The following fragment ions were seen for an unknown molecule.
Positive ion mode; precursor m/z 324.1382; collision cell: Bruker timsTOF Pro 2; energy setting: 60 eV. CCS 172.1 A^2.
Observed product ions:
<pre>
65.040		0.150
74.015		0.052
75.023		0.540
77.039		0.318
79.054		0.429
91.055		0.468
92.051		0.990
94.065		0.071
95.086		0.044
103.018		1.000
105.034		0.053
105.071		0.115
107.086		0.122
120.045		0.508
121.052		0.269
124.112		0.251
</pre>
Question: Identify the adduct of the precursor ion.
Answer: [M+H]+
Question: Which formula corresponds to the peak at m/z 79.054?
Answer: C6H7+
Question: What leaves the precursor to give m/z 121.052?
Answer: C8H15N2O2S
Question: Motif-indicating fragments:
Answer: 77.039 = phenyl
Question: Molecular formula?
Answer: C15H21N3O3S
Question: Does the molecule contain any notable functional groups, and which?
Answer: amide, primary amine, sulfonamide, benzene ring, piperidine
Question: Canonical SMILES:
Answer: NCC12CCC(CC1)CN2S(=O)(=O)c1cccc(C(N)=O)c1
